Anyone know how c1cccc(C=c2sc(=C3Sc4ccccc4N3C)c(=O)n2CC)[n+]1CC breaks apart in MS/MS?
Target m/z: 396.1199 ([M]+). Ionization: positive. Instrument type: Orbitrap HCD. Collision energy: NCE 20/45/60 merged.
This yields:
(93.057, 10)  (106.065, 4)  (119.060, 15)  (146.084, 10)  (147.092, 51)  (175.123, 100)  (193.002, 9)  (396.120, 29)
